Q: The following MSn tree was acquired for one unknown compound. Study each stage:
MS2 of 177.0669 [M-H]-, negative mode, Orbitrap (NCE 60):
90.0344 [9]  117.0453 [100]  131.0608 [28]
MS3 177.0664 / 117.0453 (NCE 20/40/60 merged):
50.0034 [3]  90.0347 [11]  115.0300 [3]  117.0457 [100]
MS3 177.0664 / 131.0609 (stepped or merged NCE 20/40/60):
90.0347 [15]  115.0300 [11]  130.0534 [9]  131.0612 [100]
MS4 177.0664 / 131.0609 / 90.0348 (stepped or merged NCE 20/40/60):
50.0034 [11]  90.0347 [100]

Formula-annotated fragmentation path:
C9H9N2O2-, minus C2H4O2 gives C7H5N2-
C9H9N2O2-, minus CH2O2 gives C8H7N2-, minus C2H3N gives C6H4N-
Give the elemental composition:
C9H10N2O2
Proposed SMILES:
O=C(O)C1CCc2ncncc2C1
